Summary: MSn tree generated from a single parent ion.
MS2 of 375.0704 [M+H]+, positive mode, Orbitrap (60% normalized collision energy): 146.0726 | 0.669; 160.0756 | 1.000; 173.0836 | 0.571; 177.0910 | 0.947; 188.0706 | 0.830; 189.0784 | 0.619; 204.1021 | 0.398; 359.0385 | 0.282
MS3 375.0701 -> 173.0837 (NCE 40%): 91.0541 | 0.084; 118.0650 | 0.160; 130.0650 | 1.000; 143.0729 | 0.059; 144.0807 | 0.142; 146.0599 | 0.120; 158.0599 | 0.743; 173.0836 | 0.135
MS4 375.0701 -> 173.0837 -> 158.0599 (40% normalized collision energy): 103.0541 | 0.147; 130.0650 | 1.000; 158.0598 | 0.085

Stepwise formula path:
C18H20BrN2O2+ -(C7H9BrNO)-> C11H11NO+ -(CH3)-> C10H8NO+
- What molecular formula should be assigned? C18H19BrN2O2
- What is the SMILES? c1cc(Br)ccc1C1=NNC(C)Cc2cc(OC)c(OC)cc21
